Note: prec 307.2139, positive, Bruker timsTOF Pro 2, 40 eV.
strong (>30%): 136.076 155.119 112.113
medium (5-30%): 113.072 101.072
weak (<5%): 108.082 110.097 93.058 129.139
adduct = [M+H]+
neutral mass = 306.2056
formula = C16H26N4O2
rdbe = 6
smiles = Cc1cc(C)c(CNC(=O)NC(C)CN2CCCC2)c(=O)[nH]1
name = 1-[(4,6-dimethyl-2-oxo-1,2-dihydropyridin-3-yl)methyl]-3-[1-(pyrrolidin-1-yl)propan-2-yl]urea
